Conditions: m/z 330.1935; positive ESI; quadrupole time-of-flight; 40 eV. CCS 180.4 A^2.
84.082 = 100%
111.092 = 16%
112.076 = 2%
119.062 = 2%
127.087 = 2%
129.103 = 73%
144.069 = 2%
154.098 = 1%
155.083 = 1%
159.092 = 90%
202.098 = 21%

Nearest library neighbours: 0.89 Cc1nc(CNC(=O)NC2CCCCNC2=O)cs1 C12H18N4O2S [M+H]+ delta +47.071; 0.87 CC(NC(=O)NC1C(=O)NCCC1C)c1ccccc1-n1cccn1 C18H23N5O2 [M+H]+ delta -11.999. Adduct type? [M+H]+. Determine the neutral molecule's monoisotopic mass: 329.1852. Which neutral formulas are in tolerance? C12H26F3N5S (+0.4 ppm), C16H28ClN3O2 (-2.4 ppm), C17H23N5O2 (+3.2 ppm), C14H29F2NO3S (+7.9 ppm); 25 CHNOPSFCl formulas within 10 ppm. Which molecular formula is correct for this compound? C17H23N5O2. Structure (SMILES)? CC1CCNC(=O)C1NC(=O)NCCc1nn(C)c2ccccc12.
